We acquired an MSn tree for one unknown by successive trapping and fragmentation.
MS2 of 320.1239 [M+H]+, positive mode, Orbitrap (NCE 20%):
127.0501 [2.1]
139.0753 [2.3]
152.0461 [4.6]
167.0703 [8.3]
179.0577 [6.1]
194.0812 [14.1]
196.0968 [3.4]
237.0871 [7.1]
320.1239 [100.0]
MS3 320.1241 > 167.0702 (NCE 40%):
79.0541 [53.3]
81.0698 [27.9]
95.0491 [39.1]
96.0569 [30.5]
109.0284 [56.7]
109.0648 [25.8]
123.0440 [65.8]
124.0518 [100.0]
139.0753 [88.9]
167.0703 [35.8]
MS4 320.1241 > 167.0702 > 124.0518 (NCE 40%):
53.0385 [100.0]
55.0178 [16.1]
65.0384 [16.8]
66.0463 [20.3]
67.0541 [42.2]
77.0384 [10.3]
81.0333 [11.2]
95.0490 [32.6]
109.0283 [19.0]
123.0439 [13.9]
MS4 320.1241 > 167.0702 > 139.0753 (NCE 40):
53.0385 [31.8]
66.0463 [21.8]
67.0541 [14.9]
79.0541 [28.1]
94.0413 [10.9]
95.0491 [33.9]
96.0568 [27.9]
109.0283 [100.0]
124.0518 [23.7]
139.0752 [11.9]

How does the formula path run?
C15H18N3O5+ -(C6H7N3O2)-> C9H11O3+ -(C2H3O)-> C7H8O2+
C15H18N3O5+ -(C6H7N3O2)-> C9H11O3+ -(CO)-> C8H11O2+
MolecularFormula: C15H17N3O5
SMILES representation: COc1cc(OC)c(OC)cc1C=NNC(=O)c1cc(C)on1
Compound: 5-methyl-N'-(2,4,5-trimethoxybenzylidene)-3-isoxazolecarbohydrazide
